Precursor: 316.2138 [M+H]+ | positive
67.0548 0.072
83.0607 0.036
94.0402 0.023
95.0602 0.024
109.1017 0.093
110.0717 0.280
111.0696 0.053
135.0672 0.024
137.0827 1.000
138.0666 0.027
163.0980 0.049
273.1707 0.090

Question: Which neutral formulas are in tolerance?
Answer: C14H26FN5O2 (-1.7 ppm), C17H25N5O (+1.9 ppm), C16H30ClN3O (-3.9 ppm), C16H29NO5 (+6.2 ppm), C14H29N5OS (-8.7 ppm); 10 CHNOPSFCl formulas within 10 ppm
Question: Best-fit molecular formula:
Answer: C17H25N5O
Question: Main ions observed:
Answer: 273.1707 C15H21N4O+, 163.0980 C8H11N4+, 137.0827 C6H9N4+, 109.1017 C8H13+, 83.0607 C4H7N2+, 67.0548 C5H7+
Question: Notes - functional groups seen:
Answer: amide, secondary amine, piperazine, pyrimidine
Question: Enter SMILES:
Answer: O=C(Nc1cnc(N2CCNCC2)nc1)C1CC2CCC1CC2
Question: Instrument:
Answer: Bruker timsTOF Pro 2
Question: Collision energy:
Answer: 60 eV
Question: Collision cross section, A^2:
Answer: 188.4
